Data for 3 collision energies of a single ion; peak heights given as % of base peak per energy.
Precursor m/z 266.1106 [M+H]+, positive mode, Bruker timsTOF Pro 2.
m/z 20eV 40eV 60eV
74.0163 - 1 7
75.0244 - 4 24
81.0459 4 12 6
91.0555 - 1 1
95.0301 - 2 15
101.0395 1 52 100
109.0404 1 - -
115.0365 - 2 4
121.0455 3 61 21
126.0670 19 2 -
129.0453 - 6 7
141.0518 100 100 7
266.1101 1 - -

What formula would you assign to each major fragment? 141.0518 C8H7F2+; 126.0670 C5H8N3O+
Give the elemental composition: C13H13F2N3O
Best-matching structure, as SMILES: CC(NC(=O)Cn1cccn1)c1ccc(F)cc1F
